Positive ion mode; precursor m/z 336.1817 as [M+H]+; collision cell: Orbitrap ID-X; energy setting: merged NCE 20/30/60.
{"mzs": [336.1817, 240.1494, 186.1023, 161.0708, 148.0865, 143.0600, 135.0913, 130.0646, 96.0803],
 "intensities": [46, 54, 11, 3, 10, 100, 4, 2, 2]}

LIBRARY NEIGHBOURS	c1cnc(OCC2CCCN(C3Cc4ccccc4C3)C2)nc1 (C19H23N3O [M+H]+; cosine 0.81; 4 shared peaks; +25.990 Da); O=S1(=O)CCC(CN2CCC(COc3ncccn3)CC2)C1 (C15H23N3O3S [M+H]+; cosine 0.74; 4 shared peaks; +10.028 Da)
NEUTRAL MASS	335.1746
FORMULA	C19H21N5O
SMILES	c1cnc(OCC2CCCN(Cc3ccc4nccnc4c3)C2)cn1
